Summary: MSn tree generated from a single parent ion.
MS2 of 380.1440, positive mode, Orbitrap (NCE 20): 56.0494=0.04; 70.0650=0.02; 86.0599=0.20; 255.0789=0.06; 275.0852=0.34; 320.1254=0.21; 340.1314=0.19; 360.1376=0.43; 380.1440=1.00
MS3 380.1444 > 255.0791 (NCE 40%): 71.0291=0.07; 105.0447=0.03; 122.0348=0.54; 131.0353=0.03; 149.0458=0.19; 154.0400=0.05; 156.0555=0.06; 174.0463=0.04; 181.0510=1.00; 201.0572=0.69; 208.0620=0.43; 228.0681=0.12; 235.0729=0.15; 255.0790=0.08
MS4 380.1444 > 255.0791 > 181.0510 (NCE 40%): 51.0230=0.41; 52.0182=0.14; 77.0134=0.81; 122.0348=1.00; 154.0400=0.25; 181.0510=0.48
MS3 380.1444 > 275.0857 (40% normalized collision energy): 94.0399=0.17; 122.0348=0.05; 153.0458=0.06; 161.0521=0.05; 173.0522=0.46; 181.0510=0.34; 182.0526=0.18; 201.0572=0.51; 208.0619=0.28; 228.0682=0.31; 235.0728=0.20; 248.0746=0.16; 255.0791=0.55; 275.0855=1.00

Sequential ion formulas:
C16H17F3N7O+ -(C4H9F2NO)-> C12H8FN6+ -(C2H3FN2)-> C10H5N4+
C16H17F3N7O+ -(C4H8FNO)-> C12H9F2N6+
Adduct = [M+H]+
Formula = C16H16F3N7O
Smiles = c1(Nc2cnc(C#N)cn2)cc(NCC2CNCCO2)c(C(F)(F)F)cn1
